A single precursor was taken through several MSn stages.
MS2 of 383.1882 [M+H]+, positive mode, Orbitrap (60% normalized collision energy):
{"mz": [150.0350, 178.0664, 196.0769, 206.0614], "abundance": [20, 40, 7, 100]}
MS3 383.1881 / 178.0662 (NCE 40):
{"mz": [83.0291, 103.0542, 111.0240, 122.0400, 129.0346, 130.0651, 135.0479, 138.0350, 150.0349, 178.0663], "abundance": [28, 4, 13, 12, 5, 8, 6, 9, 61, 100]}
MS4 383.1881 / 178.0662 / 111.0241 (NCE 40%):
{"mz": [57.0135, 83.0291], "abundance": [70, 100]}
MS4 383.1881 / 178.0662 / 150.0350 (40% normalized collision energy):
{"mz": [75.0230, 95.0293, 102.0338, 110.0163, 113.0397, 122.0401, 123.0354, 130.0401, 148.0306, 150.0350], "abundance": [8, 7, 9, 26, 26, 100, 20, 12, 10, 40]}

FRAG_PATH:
C21H24FN4O2+, minus C11H15N3O gives C10H9FNO+, minus C2H4 gives C8H5FNO+
1. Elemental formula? C21H23FN4O2
2. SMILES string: Cc1ccncc1N1CCN(C(=O)c2cc(N3CCCC3=O)ccc2F)CC1
